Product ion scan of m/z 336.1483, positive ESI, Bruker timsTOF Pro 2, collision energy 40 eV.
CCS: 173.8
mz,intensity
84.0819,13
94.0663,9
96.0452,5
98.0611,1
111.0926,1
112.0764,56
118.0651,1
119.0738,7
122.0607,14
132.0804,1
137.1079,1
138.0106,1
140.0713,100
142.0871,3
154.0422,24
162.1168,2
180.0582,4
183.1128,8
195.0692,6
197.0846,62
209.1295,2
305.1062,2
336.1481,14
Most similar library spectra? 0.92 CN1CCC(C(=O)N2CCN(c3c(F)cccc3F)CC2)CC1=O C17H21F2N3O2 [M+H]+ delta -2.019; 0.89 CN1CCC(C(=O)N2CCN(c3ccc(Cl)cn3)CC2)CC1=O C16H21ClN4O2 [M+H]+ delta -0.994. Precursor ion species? [M+H]+. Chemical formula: C17H22ClN3O2. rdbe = 8. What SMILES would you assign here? CN1CCC(C(=O)N2CCN(c3ccc(Cl)cc3)CC2)CC1=O.
